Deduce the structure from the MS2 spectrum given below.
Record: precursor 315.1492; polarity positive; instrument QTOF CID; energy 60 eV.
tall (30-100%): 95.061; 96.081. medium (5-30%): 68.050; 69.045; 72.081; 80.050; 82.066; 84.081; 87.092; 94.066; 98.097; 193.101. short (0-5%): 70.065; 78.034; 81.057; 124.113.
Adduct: [M+H]+
Formula: C13H22N4O3S
Rdbe: 5
Smiles: CC(C(=O)N1CCCC(CNS(C)(=O)=O)C1)n1cccn1
